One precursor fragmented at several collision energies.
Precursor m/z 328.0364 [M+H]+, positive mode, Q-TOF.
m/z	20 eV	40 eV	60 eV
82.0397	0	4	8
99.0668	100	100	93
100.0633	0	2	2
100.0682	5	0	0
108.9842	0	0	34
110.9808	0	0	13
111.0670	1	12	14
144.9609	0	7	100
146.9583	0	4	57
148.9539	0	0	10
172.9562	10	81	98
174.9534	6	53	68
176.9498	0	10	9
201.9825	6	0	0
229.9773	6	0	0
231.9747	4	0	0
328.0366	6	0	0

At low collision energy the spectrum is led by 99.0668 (C3H7N4+); at high energy, 144.9609 (C6H3Cl2+) takes over.
Provide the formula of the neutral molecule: C12H11Cl2N5O2. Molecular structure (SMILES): Cc1nc(NC(=O)CNC(=O)c2ccc(Cl)cc2Cl)n[nH]1.
